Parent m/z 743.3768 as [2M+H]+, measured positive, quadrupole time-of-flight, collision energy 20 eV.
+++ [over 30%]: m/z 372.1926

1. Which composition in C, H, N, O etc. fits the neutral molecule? C20H25N3O4
2. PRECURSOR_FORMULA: C40H51N6O8+
